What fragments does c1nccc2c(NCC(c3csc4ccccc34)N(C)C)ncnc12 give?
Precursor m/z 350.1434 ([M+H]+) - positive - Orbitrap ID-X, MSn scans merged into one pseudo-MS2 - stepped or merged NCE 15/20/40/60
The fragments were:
[115.0544,37]  [130.0402,4] [C7H4N3+]  [143.0732,4]  [147.0265,6] [C9H7S+]  [149.0421,4] [C9H9S+]  [159.0265,17] [C10H7S+]  [171.0668,5] [C9H7N4+]  [175.0453,3] [C10H9NS+]  [222.0375,3]  [237.0483,2]  [261.0481,2]  [276.0592,36]  [278.0749,9]  [288.0593,17] [C17H10N3S+]  [305.0857,100] [C17H13N4S+]
